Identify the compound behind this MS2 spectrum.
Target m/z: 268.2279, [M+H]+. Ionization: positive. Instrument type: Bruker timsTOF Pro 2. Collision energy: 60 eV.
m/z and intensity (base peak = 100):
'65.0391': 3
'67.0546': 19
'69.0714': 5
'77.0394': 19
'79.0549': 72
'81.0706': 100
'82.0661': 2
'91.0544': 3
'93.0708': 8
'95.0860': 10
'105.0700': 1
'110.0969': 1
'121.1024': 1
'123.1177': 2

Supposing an [M+H]+ ion, M works out to 268.2279 - 1.0073 = 267.2206 Da.
For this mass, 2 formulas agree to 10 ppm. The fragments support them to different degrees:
C16H29NO2 +3.0 ppm, 91%
C9H26FN7O +8.7 ppm, 41%
Fragment-based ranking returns C16H29NO2; error = +3.0 ppm, RDBE = 3.
Proposed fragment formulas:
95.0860 C7H11+, loss of C9H19NO2
81.0706 C6H9+, loss of C10H21NO2
79.0549 C6H7+, loss of C10H23NO2
77.0394 C6H5+, loss of C10H25NO2
67.0546 C5H7+, loss of C11H23NO2
Fragment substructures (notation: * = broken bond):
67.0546 *C1CCCC1*
The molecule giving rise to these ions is O1CCC(C(CO)CNC2C3CCCC3C2(C)C)C1 (C16H29NO2).
